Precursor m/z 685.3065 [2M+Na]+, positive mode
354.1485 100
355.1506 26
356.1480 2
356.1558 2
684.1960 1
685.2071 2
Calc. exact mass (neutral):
331.1584
Neutral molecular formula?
C19H22FNO3
Count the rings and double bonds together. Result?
9
MS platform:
Bruker timsTOF Pro 2
Collision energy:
20 eV
CCS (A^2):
243.4
